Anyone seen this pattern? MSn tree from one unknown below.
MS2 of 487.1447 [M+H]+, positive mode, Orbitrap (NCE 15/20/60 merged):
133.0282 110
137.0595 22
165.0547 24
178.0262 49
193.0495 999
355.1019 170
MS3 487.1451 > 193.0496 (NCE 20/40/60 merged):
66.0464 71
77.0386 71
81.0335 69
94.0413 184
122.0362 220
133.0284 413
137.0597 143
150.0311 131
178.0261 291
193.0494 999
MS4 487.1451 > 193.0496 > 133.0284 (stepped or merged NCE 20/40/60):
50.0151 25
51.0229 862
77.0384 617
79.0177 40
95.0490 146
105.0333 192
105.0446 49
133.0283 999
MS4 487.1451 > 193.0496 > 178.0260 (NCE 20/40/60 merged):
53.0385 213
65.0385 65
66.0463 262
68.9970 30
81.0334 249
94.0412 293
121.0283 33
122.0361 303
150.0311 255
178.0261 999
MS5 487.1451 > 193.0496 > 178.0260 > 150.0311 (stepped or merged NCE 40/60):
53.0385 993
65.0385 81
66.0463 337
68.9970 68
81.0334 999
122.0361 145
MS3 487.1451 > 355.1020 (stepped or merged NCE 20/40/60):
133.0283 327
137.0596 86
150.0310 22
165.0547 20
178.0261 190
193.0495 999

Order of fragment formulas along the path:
C21H27O13+ -(C11H18O9)-> C10H9O4+ -(C2H4O2)-> C8H5O2+
C21H27O13+ -(C11H18O9)-> C10H9O4+ -(CH3)-> C9H6O4+ -(CO)-> C8H6O3+
C21H27O13+ -(C5H8O4)-> C16H19O9+
Give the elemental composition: C21H26O13. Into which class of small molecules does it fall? Phenylpropanoids and polyketides / Coumarins and derivatives. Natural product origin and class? Shikimates and Phenylpropanoids / Coumarins / Simple coumarins. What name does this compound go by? Fabiatrin. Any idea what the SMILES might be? COc1cc2ccc(=O)oc2cc1OC1OC(COC2OCC(O)C(O)C2O)C(O)C(O)C1O.
